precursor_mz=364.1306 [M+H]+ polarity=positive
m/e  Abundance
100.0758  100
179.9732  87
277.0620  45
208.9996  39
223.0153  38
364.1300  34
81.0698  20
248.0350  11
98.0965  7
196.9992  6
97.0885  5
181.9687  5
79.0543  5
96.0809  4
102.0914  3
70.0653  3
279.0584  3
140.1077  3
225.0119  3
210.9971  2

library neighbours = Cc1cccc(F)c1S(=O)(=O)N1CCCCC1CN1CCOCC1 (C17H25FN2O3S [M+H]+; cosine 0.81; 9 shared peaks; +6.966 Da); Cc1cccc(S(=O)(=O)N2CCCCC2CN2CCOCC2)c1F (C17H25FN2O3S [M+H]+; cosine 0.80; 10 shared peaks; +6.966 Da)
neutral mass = 363.1228
formula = C15H20F3N3O2S
fragments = 277.0620 C11H12F3N2OS+, 248.0350 C10H9F3NOS+, 223.0153 C7H6F3N2OS+, 208.9996 C6H4F3N2OS+, 179.9732 C5HF3NOS+, 100.0758 C5H10NO+, 98.0965 C6H12N+, 81.0698 C6H9+
smiles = C1CCN(C(=O)c2csc(C(F)(F)F)n2)CC1CN1CCOCC1
instrument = Bruker timsTOF Pro 2
collision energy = 40 eV
ccs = 176.1
